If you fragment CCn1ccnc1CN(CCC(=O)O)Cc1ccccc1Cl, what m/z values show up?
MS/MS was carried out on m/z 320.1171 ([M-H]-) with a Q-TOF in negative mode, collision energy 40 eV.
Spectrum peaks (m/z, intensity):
mz,intensity,formula
220.0648,100,C11H11ClN3-
81.0462,89,C4H5N2-
122.0713,78,C6H8N3-
108.0563,32,
125.0165,30,C7H6Cl-
184.0868,27,
134.0738,21,
67.0309,20,C3H3N2-
80.0378,18,C4H4N2-
110.9994,17,C6H4Cl-
95.0624,11,C5H7N2-
71.0147,9,C3H3O2-
136.0897,7,
120.0567,7,C6H6N3-
130.0646,6,C9H8N-
94.0424,5,
